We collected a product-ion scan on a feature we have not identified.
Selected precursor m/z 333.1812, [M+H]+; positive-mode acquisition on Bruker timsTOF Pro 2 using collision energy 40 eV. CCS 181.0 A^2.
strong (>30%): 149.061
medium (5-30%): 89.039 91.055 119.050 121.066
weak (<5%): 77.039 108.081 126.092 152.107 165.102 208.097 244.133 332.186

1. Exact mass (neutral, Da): 332.1736
2. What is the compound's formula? C18H24N2O4
3. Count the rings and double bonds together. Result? 8
4. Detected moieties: amide; methoxy; benzene ring; pyrrolidine
5. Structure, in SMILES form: CNC(=O)C12CCOCC1CN(C(=O)c1cccc(COC)c1)C2
